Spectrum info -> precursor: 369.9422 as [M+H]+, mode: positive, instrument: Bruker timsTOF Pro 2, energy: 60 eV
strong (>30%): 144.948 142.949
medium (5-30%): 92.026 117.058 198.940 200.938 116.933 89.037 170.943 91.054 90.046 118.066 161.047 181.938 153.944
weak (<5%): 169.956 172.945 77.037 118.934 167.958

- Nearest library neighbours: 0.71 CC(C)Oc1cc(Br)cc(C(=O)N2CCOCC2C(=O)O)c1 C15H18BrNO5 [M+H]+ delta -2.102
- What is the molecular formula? C10H12BrNO5S2
- Give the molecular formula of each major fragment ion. 198.940 C7H4BrO2+, 170.943 C6H4BrO+, 92.026 C6H4O+, 77.037 C6H5+
- Suggested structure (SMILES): CS(=O)CCNS(=O)(=O)c1cc(Br)cc(C(=O)O)c1
